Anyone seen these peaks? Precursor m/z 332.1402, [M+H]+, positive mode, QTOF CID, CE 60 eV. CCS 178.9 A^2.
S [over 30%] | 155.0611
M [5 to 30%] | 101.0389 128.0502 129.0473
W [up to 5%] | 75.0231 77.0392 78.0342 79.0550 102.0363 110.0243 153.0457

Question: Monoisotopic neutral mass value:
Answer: 331.1321
Question: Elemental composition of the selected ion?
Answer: C20H18N3O2+
Question: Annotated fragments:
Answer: 155.0611 C10H7N2+; 128.0502 C9H6N+; 102.0363 C7H4N+; 101.0389 C8H5+; 77.0392 C6H5+
Question: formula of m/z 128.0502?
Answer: C9H6N+
Question: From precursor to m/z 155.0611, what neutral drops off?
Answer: C10H11NO2
Question: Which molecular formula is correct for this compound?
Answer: C20H17N3O2
Question: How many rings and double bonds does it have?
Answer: 14
Question: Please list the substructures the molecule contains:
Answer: imide; nitrile; pyridine
Question: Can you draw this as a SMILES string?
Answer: C1CC2C=CC1C1C(=O)N(Cc3cn4ccccc4c3C#N)C(=O)C21
